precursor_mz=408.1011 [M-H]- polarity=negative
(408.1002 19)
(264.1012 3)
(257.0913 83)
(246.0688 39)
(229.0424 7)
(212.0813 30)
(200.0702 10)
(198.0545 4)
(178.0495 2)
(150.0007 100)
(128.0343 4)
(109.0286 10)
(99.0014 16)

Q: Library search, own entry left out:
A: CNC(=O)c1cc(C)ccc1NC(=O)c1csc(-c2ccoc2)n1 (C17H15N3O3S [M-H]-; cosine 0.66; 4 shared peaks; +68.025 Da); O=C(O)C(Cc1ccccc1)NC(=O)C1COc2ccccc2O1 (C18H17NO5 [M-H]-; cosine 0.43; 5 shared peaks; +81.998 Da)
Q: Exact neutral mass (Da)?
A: 409.1096
Q: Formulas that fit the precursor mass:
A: C14H21F6N3S2 (+0.7 ppm), C14H21F5NO5P (+1.5 ppm), C21H19N3O4S (-3.1 ppm); 99 CHNOPSFCl formulas within 5 ppm
Q: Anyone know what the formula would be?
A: C21H19N3O4S
Q: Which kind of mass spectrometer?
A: Orbitrap ID-X
Q: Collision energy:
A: NCE 20%
